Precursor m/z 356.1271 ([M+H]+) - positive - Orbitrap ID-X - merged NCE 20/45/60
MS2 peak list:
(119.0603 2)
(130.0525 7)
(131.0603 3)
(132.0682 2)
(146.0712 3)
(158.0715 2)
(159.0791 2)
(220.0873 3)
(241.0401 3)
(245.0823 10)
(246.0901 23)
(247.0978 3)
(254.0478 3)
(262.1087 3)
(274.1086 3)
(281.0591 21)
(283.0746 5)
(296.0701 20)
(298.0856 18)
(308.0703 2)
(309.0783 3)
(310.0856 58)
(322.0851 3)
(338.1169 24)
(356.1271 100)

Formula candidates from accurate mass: C14H23ClFNO6 (+0.1 ppm), C18H18ClN5O (-0.5 ppm), C11H17F4N7S (-1.1 ppm), C16H14FN7O2 (+1.5 ppm), C15H18F5NO3 (-2.4 ppm); 39 CHNOPSFCl formulas within 5 ppm. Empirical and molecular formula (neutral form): C18H18ClN5O. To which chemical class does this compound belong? Benzenoids > Benzene and substituted derivatives > Aniline and substituted anilines. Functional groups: alcohol; aniline nitrogen; benzene ring; pyridine; pyrimidine; aryl chloride. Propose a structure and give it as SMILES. OCCCNc1cc(-c2ccnc(Nc3cccc(Cl)c3)n2)ccn1.
